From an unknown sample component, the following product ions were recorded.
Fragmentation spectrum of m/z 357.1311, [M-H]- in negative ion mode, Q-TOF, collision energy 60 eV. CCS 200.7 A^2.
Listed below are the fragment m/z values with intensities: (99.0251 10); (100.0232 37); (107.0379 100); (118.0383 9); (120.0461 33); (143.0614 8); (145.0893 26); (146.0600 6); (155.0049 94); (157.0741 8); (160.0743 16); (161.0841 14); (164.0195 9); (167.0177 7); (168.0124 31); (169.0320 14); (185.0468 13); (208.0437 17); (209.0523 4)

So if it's [M-H]-, the molecule itself is 357.1311 + 1.0073 = 358.1384 Da.
Considering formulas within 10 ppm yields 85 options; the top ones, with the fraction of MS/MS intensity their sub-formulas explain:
C16H26N2O3S2 -0.3 ppm, 96%
C14H20F2N6OS -1.0 ppm, 97%
C15H21F2N4O2P +3.8 ppm, 89%
Parsimony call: C16H26N2O3S2 (-0.3 ppm, RDBE 5) beats C14H20F2N6OS, which covers the fragments equally but needs more heteroatom kinds.
Subformula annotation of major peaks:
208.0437 C10H10NO2S-, loss of C6H15NOS
168.0124 C7H6NO2S-, loss of C9H19NOS
155.0049 C6H5NO2S-, loss of C10H20NOS
145.0893 C10H11N-, loss of C6H14NO3S2
100.0232 C4H6NS-, loss of C12H19NO3S
Parts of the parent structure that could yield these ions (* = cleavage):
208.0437 *C(C)(C)CNc1ccc(S(*)(=O)=O)cc1
155.0049 *Nc1ccc(S(*)(=O)=O)cc1
145.0893 *c1ccc(NCC(*)(C)C)cc1
The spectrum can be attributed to 4-(1-{[4-(ethanesulfonyl)phenyl]amino}-2-methylpropan-2-yl)-1lambda4-thiomorpholin-1-one, C16H26N2O3S2, CCS(=O)(=O)c1ccc(NCC(C)(C)N2CCS(=O)CC2)cc1.
